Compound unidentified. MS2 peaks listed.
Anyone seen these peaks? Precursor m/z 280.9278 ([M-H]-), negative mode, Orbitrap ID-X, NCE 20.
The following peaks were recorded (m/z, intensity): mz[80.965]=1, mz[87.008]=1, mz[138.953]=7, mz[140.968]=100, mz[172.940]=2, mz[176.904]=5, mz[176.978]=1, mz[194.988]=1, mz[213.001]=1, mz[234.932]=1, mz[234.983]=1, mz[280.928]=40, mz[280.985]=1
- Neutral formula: C4H10O6S4
- Which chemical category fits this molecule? Organic sulfonic acids and derivatives / Organosulfonic acids and derivatives
- Report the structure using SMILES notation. O=S(=O)(O)CCSSCCS(=O)(=O)O
